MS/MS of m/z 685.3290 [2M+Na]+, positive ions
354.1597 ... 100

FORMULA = C18H22FN3O2
PRECURSOR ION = C36H44F2N6NaO4+
INSTRUMENT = Bruker timsTOF Pro 2
COLLISION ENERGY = 60 eV
CCS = 250.7
